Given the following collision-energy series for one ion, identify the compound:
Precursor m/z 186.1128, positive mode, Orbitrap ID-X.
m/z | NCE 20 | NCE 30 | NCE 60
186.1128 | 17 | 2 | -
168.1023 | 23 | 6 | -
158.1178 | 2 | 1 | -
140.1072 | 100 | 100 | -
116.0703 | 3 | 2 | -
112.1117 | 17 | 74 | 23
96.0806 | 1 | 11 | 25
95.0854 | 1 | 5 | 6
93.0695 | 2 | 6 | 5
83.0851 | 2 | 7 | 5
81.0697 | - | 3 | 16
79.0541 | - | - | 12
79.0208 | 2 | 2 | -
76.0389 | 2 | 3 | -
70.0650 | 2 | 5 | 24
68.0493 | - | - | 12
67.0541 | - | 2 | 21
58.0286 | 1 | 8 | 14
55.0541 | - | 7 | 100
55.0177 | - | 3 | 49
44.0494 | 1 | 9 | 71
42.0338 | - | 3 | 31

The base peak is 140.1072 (C8H14NO+) when the collision energy is low and 55.0541 (C4H7+) when it is high.
Adduct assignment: [M+H]+. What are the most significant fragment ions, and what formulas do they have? 168.1023 C9H14NO2+; 140.1072 C8H14NO+; 112.1117 C7H14N+; 96.0806 C6H10N+; 81.0697 C6H9+; 79.0541 C6H7+; 70.0650 C4H8N+; 68.0493 C4H6N+. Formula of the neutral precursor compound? C9H15NO3. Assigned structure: O=C(O)CN1CCCCCCC1=O. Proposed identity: 2-(2-oxoazocan-1-yl)acetic acid.
